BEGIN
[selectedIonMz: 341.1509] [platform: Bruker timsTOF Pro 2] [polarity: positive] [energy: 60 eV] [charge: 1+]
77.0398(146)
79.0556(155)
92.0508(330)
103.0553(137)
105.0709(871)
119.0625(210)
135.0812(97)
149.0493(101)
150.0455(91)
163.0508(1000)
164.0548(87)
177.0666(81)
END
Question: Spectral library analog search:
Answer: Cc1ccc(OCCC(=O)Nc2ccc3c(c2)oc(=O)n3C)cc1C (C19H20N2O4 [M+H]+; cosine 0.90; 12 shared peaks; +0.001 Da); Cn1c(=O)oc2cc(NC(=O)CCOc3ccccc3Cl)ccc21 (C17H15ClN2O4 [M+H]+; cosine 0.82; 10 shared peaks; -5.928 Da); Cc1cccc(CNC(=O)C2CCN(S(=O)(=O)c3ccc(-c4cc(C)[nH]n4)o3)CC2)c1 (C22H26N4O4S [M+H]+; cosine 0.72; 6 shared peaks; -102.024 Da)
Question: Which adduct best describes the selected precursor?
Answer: [M+H]+
Question: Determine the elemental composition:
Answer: C19H20N2O4
Question: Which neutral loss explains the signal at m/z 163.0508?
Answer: C11H14O2
Question: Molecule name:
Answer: 3-(2,3-dimethylphenoxy)-N-(3-methyl-2-oxo-2,3-dihydro-1,3-benzoxazol-6-yl)propanamide
Question: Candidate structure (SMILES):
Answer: Cc1cccc(OCCC(=O)Nc2ccc3c(c2)oc(=O)n3C)c1C
